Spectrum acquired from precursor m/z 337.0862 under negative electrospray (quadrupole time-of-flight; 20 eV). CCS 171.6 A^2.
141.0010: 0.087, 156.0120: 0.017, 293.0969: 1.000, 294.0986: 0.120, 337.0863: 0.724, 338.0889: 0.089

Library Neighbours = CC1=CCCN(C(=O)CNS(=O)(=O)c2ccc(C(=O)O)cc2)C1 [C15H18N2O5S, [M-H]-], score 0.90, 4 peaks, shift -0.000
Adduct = [M-H]-
Candidate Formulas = C15H18N2O5S (-0.5 ppm), C15H15F5O3 (-1.9 ppm), C13H12F6N4 (-9.3 ppm), C15H19ClN4OS (-9.9 ppm); 96 CHNOPSFCl formulas within 10 ppm
Formula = C15H18N2O5S
Smiles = O=C(O)c1ccc(S(=O)(=O)NCC(=O)N2CCC3CC3C2)cc1
Name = 4-[(2-{3-azabicyclo[4.1.0]heptan-3-yl}-2-oxoethyl)sulfamoyl]benzoic acid
